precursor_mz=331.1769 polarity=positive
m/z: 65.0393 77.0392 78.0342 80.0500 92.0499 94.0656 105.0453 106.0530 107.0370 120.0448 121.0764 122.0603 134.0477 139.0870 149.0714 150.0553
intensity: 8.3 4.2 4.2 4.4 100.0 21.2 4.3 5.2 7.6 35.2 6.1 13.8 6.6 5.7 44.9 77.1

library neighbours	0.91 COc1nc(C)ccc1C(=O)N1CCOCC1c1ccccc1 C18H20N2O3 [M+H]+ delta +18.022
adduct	[M+H]+
neutral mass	330.1692
formula	C17H22N4O3
fragments	150.0553 C8H8NO2+; 149.0714 C8H9N2O+; 120.0448 C7H6NO+; 94.0656 C6H8N+; 92.0499 C6H6N+
smiles	COc1nc(C)ccc1C(=O)N1CCOCC1c1c(C)n[nH]c1C
name	3-(3,5-dimethyl-1H-pyrazol-4-yl)-4-(2-methoxy-6-methylpyridine-3-carbonyl)morpholine
instrument	Bruker timsTOF Pro 2
collision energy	60 eV
ccs	182.0
